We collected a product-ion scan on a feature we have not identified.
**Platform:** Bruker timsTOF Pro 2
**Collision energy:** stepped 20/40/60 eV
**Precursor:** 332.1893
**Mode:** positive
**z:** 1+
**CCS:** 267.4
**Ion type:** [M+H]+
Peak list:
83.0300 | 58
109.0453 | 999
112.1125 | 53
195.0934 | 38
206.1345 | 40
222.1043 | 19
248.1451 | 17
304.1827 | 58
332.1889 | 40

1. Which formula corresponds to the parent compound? C17H22FN5O
2. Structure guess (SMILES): Cc1nnnn1CC(=O)N(Cc1ccc(F)cc1)C1CCCCC1
